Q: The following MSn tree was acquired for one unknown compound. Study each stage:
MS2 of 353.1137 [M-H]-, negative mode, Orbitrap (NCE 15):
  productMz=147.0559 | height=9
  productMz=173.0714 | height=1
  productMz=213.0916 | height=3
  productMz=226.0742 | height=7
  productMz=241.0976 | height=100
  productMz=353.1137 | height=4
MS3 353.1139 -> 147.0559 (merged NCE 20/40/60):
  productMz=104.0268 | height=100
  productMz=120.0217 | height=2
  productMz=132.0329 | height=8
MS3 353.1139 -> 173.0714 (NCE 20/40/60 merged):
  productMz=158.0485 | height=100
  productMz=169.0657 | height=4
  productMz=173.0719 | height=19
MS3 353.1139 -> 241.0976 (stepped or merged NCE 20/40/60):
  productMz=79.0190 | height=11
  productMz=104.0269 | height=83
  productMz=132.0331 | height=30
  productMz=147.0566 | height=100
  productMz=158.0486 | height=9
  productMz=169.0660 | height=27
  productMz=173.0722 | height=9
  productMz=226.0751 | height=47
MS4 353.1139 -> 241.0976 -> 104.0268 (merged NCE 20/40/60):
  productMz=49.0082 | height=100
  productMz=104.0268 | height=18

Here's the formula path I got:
C19H17N2O5- -(C11H10O4)-> C8H7N2O-
C19H17N2O5- -(C9H8O4)-> C10H9N2O-
C19H17N2O5- -(C5H4O3)-> C14H13N2O2- -(C7H9N2O)-> C7H4O-
Formula:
C19H18N2O5
Structure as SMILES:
C1C(C(=O)O)C1C(=O)N1N=C(c2ccc(OC)cc2)CC1c1ccco1
